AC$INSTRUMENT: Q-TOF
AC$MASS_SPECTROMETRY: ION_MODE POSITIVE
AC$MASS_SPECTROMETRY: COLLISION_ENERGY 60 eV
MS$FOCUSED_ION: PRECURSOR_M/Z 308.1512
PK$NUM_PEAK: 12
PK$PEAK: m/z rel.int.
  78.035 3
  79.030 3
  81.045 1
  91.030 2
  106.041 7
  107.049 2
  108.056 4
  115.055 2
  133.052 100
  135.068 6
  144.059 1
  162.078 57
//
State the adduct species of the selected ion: [M+H]+
Precursor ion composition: C17H18N5O+
Give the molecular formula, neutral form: C17H17N5O
Unsaturation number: 12
Resolved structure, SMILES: n1cc2c(N3CC=C(c4ccc(O)cc4)CC3)ncnc2n1C
Name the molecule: 4-(1-{1-methyl-1H-pyrazolo[3,4-d]pyrimidin-4-yl}-1,2,3,6-tetrahydropyridin-4-yl)phenol
